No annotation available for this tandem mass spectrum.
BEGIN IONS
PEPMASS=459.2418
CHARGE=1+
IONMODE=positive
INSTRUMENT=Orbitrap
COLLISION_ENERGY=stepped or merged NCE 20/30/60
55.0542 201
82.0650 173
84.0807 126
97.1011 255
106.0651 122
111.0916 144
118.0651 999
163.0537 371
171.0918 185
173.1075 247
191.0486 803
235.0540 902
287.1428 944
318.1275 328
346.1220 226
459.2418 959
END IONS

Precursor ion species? [M+H]+. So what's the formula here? C24H34N4O3S. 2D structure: N1(S(=O)(=O)c2c(C)nn(-c3ccccc3)c2C)CCC(C(=O)NC2CCCCCC2)CC1.
